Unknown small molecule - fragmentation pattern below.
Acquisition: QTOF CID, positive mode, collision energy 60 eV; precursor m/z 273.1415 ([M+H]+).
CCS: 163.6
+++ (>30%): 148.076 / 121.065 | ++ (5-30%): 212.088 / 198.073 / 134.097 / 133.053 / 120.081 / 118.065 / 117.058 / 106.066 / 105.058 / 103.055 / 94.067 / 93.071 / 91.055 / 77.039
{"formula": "C13H18F2N2O2", "smiles": "CCC(Nc1ccc(C)c(OCC(F)F)c1)C(N)=O"}
